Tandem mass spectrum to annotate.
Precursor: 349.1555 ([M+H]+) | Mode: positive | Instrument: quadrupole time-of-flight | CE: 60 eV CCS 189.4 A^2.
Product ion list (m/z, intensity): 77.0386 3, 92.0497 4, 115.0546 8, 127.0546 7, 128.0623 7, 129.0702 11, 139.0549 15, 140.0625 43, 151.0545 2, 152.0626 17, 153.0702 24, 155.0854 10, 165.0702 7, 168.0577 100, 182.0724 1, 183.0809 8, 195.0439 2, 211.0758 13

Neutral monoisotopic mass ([M+H]+): 349.1555 - 1.0073 = 348.1482 Da
Mass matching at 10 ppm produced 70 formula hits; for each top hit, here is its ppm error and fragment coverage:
C21H20N2O3 +2.4 ppm, 96%
C16H21ClN6O +4.8 ppm, 96%
C15H21N6O2P +5.4 ppm, 97%
In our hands C21H20N2O3 and C15H21N6O2P covered the product ions equally; we went with C21H20N2O3 (+2.4 ppm, RDBE 13).
My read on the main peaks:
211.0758 C14H11O2+, loss of C7H10N2O
183.0809 C13H11O+, loss of C8H10N2O2
168.0577 C12H8O+, loss of C9H13N2O2
165.0702 C13H9+, loss of C8H12N2O3
155.0854 C12H11+, loss of C9H10N2O3
153.0702 C12H9+, loss of C9H12N2O3
152.0626 C12H8+, loss of C9H13N2O3
140.0625 C11H8+, loss of C10H13N2O3
139.0549 C11H7+, loss of C10H14N2O3
Fragment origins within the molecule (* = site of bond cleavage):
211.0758 *C(=O)c1ccc(OC)c(-c2ccccc2)c1
183.0809 *c1ccc(OC)c(-c2ccccc2)c1
168.0577 *Oc1ccc(*)cc1-c1ccccc1
155.0854 *c1ccc(*)c(-c2ccccc2)c1
Record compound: 6-methoxy-N-(3-methoxy-6-methylpyridin-2-yl)-[1,1'-biphenyl]-3-carboxamide [C21H20N2O3] COc1ccc(C(=O)Nc2nc(C)ccc2OC)cc1-c1ccccc1
